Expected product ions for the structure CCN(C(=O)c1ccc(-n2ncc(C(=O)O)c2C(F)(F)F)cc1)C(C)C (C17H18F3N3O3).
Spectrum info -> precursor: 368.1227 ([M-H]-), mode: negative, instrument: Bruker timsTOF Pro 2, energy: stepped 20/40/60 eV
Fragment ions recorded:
324.1328|100, 205.1341|13, 297.1217|12
Collision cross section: 205.4
